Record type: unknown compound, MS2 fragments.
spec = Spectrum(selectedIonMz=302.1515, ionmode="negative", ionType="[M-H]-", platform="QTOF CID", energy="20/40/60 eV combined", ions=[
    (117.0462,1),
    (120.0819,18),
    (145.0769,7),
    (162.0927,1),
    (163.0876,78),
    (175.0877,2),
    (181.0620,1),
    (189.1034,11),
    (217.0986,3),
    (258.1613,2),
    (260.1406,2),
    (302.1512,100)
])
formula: C16H21N3O3
rdbe: 8
groups: amide; imide; pyridine
smiles: CC(C)c1ccc(C(=O)NC2CC(=O)N(C(C)C)C2=O)cn1
